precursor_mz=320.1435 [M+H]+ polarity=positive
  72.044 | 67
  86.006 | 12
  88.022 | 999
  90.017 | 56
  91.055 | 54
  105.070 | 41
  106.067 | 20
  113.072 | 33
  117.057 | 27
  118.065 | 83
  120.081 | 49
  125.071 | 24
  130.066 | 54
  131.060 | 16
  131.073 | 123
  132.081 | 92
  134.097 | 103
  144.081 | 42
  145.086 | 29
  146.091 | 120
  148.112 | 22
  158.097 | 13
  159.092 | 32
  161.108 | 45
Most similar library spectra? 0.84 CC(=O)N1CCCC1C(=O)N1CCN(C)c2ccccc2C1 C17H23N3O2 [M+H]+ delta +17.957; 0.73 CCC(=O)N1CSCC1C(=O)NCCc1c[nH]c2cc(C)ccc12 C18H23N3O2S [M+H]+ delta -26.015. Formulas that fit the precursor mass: C16H18F5N (+0.9 ppm), C14H15F2N7 (+1.6 ppm), C16H21N3O2S (+2.4 ppm); 43 CHNOPSFCl formulas within 10 ppm. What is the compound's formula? C16H21N3O2S. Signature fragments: 91.055 = benzyl/tropylium. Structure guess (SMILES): CC(=O)N1CSCC1C(=O)N1CCN(C)c2ccccc2C1. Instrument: Bruker timsTOF Pro 2. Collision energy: 60 eV. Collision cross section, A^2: 168.6.
